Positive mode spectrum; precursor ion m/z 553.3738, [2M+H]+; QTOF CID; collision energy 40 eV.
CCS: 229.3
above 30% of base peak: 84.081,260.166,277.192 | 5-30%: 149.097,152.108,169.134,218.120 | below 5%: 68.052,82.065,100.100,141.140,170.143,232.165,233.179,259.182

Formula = C16H24N2O2
Fragments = 277.192 C16H25N2O2+, 260.166 C16H22NO2+, 84.081 C5H10N+
Groups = amide, primary amine, benzene ring, piperidine
Smiles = CCC(Oc1ccccc1C)C(=O)N1CCCC(N)C1
